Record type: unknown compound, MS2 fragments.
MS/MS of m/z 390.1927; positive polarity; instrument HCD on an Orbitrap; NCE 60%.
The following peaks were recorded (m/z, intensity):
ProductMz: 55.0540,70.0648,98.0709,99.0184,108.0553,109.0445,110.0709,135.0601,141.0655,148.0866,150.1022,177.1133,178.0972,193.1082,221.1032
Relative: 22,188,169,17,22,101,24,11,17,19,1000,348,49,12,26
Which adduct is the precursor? [M+H]+. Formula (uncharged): C19H24FN5O3. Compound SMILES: Cn1ccc(N2CCCC(NC(=O)NC(CO)Cc3ccc(F)cc3)C2=O)n1.
